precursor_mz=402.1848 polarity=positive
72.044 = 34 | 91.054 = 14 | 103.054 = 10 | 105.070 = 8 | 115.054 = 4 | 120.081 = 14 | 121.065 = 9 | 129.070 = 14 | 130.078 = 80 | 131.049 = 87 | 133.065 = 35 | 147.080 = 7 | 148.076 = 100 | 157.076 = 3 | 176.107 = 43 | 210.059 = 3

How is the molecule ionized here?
[M+H]+
Possible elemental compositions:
C21H27N3O3S (+0.5 ppm), C17H30ClF2NO5 (-1.3 ppm), C20H29ClFNO4 (+1.5 ppm), C13H31N5O5S2 (+2.1 ppm); 50 CHNOPSFCl formulas within 5 ppm
What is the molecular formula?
C21H27N3O3S
Formula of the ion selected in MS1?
C21H28N3O3S+
Please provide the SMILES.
CN(C)C(=O)c1cccc(CCNC2CCCc3ccc(S(N)(=O)=O)cc32)c1
Which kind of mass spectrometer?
Orbitrap ID-X
Collision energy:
NCE 60
